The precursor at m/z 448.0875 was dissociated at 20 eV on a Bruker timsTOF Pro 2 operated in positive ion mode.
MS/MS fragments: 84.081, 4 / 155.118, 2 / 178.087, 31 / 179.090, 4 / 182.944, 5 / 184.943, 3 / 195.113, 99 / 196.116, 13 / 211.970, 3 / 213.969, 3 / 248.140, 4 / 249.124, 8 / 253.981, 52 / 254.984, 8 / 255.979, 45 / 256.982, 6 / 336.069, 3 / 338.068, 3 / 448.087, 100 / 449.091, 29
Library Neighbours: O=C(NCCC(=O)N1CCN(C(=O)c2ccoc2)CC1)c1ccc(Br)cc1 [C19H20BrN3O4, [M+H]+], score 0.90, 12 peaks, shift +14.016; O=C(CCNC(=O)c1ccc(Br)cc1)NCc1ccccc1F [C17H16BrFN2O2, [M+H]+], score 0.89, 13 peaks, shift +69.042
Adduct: [M+H]+
Formula: C20H22BrN3O4
Fragments: 253.981 C10H9BrNO2+, 249.124 C13H17N2O3+, 195.113 C10H15N2O2+, 182.944 C7H4BrO+, 178.087 C10H12NO2+
Smiles: O=C(CCNC(=O)c1ccc(Br)cc1)NC1CCN(C(=O)c2ccoc2)CC1
